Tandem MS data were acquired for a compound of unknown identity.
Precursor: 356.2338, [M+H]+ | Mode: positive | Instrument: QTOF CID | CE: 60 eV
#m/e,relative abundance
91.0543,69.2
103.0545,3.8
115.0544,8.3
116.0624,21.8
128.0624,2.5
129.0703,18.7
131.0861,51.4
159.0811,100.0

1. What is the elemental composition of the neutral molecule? C21H29N3O2
2. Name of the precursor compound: 1-(pyrrolidin-1-yl)-2-[4-(5,6,7,8-tetrahydronaphthalene-2-carbonyl)piperazin-1-yl]ethan-1-one
3. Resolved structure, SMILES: O=C(CN1CCN(C(=O)c2ccc3c(c2)CCCC3)CC1)N1CCCC1
